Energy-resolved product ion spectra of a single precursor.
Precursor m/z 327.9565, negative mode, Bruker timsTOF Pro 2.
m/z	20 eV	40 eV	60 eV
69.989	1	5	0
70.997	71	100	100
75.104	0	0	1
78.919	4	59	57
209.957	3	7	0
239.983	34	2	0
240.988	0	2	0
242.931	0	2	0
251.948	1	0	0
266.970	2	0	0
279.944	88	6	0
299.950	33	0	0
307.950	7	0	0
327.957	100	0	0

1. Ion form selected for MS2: [M-H]-
2. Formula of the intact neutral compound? C11H9BrFN3OS
3. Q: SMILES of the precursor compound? c1(NC(=O)c2snnc2C)ccc(Br)c(C)c1F
